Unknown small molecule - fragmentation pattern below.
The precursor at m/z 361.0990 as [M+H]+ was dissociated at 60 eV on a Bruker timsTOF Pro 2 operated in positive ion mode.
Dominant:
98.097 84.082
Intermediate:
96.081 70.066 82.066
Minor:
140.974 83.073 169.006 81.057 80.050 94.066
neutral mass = 360.0911
precursor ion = C15H22ClN2O4S+
fragments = 98.097 C6H12N+, 96.081 C6H10N+, 84.082 C5H10N+, 82.066 C5H8N+, 70.066 C4H8N+
diagnostic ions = 70.066 = pyrrolinium (proline/pyrrolidine immonium)
formula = C15H21ClN2O4S
rdbe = 6
groups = tertiary amine; sulfonamide; benzene ring; pyrrolidine; aryl chloride
smiles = CN1CCCC1CN(C)S(=O)(=O)c1cc2c(cc1Cl)OCCO2
name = 7-chloro-N-methyl-N-[(1-methylpyrrolidin-2-yl)methyl]-2,3-dihydro-1,4-benzodioxine-6-sulfonamide
